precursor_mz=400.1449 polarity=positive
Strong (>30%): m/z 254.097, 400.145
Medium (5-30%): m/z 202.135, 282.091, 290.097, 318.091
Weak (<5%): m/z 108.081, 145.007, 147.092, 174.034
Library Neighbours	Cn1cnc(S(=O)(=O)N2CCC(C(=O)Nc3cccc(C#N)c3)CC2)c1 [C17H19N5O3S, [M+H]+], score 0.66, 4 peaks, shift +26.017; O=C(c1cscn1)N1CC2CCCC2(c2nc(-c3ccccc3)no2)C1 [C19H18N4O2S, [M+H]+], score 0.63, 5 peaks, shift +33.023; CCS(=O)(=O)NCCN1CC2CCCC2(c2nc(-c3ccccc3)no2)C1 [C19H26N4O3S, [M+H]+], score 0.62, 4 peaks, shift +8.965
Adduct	[M+H]+
Neutral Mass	399.1365
Formula	C19H21N5O3S
Groups	sulfonamide, benzene ring, pyrrolidine, pyrazole
Smiles	c1ccc(-c2noc(C34CCCC3CN(S(=O)(=O)c3ccnn3C)C4)n2)cc1
Instrument	Bruker timsTOF Pro 2
Collision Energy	20 eV
Ccs	189.4
